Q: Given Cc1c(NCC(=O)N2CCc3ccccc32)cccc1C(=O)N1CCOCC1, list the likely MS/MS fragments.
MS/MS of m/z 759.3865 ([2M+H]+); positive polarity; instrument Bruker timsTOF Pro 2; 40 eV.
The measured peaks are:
{"ions": [
  {"mz": 120.0822, "height": 3.0},
  {"mz": 233.1287, "height": 30.2},
  {"mz": 293.1303, "height": 3.8},
  {"mz": 380.1980, "height": 100.0}
]}
